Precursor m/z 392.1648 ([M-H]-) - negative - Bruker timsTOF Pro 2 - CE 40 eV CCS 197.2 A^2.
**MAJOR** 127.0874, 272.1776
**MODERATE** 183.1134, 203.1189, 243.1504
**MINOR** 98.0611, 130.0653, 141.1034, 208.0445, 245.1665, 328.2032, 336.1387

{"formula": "C19H27N3O4S", "smiles": "c12cccc(S(=O)(=O)NC)c1CCN(C(=O)C1CCCN(C(=O)CC)C1)C2"}
